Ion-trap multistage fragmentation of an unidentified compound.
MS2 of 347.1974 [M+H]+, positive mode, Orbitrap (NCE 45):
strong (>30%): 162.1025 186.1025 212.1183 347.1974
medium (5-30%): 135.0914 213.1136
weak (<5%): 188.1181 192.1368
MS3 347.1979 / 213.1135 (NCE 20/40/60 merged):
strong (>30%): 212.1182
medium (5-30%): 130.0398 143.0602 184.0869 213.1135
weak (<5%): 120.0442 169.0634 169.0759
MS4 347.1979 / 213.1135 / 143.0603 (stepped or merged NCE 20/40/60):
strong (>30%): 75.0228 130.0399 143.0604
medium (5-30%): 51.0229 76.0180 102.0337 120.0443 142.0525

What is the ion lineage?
C20H23N6+, minus C8H10N2 gives C12H13N4+, minus C3H6N2 gives C9H7N2+
- what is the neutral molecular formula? C20H22N6
- Candidate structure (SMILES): c12c(ncnc1N1CCN(c3nc4ccccc4nc3C)CC1)CCC2
